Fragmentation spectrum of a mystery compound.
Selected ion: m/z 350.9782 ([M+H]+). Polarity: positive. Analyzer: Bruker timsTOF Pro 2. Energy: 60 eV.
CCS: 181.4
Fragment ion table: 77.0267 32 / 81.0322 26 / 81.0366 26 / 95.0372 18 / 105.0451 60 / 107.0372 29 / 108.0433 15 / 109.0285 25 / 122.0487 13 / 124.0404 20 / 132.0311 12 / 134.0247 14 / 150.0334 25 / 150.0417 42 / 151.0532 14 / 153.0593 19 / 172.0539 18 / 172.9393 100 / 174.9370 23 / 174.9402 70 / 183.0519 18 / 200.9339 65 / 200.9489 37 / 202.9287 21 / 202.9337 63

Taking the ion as [M+H]+, the neutral mass is 350.9782 - 1.0073 = 349.9709 Da.
Elemental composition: C14H8BrFN2O3, +2.0 ppm, RDBE 11.
Diagnostic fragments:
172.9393 C6H3BrF+, loss of C8H6N2O3
150.0417 C7H6N2O2+, loss of C7H3BrFO
132.0311 C7H4N2O+, loss of C7H5BrFO2
108.0433 C6H6NO+, loss of C8H3BrFNO2
105.0451 C6H5N2+, loss of C8H4BrFO3
Matched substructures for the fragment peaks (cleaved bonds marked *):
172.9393 *c1cc(F)cc(Br)c1
150.0417 *Nc1ccc2oc(=O)[nH]c2c1
The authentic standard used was 3-bromo-5-fluoro-N-(2-oxo-2,3-dihydro-1,3-benzoxazol-5-yl)benzamide, C14H8BrFN2O3, SMILES O=c1[nH]c2cc(NC(=O)c3cc(F)cc(Br)c3)ccc2o1.
